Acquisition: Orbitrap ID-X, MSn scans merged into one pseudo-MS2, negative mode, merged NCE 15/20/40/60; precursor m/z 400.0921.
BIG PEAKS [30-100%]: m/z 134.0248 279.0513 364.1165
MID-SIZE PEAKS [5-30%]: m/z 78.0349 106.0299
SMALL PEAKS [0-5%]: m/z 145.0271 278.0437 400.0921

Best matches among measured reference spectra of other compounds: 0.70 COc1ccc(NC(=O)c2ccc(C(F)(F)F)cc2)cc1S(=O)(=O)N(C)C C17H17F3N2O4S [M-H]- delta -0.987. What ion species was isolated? [M+Cl]-. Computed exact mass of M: 365.1239. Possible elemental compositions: C16H25ClFNO3S (-0.2 ppm), C16H19N3O7 (+1.1 ppm), C10H20FN9OS2 (+2.9 ppm), C19H18F3NO3 (-3.2 ppm); 48 CHNOPSFCl formulas within 5 ppm. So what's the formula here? C19H18F3NO3. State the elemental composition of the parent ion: C19H18ClF3NO3-. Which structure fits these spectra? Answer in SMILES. O=C(Nc1ccc(OCC2CCCO2)cc1)c1cccc(C(F)(F)F)c1.
